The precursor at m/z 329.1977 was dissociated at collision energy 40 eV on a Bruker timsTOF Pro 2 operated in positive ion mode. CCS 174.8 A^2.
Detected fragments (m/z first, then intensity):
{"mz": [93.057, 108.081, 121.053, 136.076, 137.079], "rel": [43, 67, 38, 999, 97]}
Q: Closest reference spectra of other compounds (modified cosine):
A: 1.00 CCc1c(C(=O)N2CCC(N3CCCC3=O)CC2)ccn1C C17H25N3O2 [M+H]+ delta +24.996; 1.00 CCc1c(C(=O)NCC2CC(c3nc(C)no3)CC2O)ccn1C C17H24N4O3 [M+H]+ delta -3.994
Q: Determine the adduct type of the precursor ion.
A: [M+H]+
Q: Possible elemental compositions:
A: C18H24N4O2 (+1.5 ppm), C17H28O6 (+5.6 ppm), C15H28N4O2S (-8.8 ppm), C16H23F3N4 (+9.0 ppm); 30 CHNOPSFCl formulas within 10 ppm
Q: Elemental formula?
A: C18H24N4O2
Q: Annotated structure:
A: Cn1ccc(C(=O)N2CC3CCCC3(c3nc(C)no3)C2)c1CC
